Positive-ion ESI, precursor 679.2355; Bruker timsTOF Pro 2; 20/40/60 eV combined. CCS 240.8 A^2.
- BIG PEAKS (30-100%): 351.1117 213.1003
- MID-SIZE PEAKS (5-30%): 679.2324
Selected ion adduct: [2M+Na]+
So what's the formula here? C18H17FN2O3
Annotated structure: O=C(c1ccc(F)cc1O)N1CC2CC(C1)c1cccc(=O)n1C2
